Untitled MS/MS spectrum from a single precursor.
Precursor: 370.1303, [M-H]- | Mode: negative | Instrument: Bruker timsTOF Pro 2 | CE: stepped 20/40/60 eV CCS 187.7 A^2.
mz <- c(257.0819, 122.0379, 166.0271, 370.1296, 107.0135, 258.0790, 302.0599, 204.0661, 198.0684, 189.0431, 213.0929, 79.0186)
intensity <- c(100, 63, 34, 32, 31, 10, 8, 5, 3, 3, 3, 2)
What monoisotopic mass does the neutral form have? 371.1369. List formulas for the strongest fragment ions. 258.0790 C14H12NO4-; 204.0661 C11H10NO3-; 198.0684 C13H10O2-; 189.0431 C10H7NO3-; 122.0379 C7H6O2-. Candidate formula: C20H21NO6. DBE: 11. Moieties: carboxylic acid; amide; methoxy; benzene ring; morpholine. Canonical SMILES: COc1cc(C(=O)N2CCOCC2C(=O)O)ccc1OCc1ccccc1.
